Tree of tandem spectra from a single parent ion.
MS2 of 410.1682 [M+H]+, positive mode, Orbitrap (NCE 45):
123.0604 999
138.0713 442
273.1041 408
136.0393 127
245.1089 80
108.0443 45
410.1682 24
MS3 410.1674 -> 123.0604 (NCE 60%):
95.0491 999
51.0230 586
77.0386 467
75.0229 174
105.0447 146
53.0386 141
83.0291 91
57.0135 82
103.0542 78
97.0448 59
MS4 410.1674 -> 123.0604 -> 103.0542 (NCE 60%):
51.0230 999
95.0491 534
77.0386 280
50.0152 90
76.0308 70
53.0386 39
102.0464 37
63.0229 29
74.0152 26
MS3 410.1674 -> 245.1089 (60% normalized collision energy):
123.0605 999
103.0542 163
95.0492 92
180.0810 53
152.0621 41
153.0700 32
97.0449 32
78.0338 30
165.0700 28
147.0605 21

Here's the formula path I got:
C23H22F2N3O2+ -(C15H14FN3O2)-> C8H8F+ -(FH)-> C8H7+
C23H22F2N3O2+ -(C9H8FNO)-> C14H14FN2O+
Q: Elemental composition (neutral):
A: C23H21F2N3O2
Q: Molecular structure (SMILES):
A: Cc1cc(CNC(=O)c2cncc(C(=O)NCc3ccc(F)c(C)c3)c2)ccc1F
